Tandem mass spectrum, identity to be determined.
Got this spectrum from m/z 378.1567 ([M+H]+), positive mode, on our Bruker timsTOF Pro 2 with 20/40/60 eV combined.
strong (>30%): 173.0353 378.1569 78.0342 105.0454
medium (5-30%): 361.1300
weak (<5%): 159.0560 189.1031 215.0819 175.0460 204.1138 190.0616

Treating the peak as [M+H]+ leaves a neutral of 378.1567 - 1.0073 = 377.1494 Da.
Candidate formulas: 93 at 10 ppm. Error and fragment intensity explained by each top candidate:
C17H20FN5O4 -1.3 ppm, 100%
C20H19N5O3 +1.7 ppm, 99%
C15H20ClN9O +3.9 ppm, 100%
Coverage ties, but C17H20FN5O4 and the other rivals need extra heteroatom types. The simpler C20H19N5O3 is right (+1.7 ppm; RDBE 14).
Diagnostic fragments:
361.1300 C20H17N4O3+, loss of ammonia (H3N)
173.0353 C9H5N2O2+, loss of C11H15N3O
159.0560 C9H7N2O+, loss of C11H13N3O2
105.0454 C6H5N2+, loss of C14H15N3O3
Interpreted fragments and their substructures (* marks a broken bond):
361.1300 *C(=O)c1ccc(N2CCCC2)c(NC(=O)c2cnc3ccccn3c2=O)c1
173.0353 *C(=O)c1cnc2ccccn2c1=O
Structure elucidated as NC(=O)c1ccc(N2CCCC2)c(NC(=O)c2cnc3ccccn3c2=O)c1; its formula is C20H19N5O3.
